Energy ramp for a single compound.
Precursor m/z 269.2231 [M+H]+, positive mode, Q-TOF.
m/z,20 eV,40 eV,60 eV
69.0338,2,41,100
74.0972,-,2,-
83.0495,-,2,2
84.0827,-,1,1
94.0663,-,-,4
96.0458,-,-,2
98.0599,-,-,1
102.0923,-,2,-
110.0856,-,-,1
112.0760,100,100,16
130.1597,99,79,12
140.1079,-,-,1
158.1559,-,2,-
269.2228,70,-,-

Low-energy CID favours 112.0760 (C6H10NO+), whereas high-energy CID favours 69.0338 (C4H5O+).
{"fragments": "130.1597 C8H20N+; 112.0760 C6H10NO+; 69.0338 C4H5O+", "formula": "C15H28N2O2", "smiles": "CCCCN(CCCC)C(=O)C1CC(C)CC(=O)N1"}
